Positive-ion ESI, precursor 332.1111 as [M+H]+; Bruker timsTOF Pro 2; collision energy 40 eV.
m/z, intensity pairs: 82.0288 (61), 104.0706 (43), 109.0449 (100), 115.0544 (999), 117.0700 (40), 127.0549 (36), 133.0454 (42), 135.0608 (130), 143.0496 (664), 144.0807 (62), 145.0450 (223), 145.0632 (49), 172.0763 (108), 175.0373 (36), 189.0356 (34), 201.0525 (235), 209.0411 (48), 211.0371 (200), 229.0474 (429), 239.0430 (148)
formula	C15H16F3NO4
rdbe	7
groups	amide; alcohol; benzene ring; trifluoromethyl
smiles	O=C(C1CC1c1ccccc1OC(F)(F)F)N1CC(O)(CO)C1
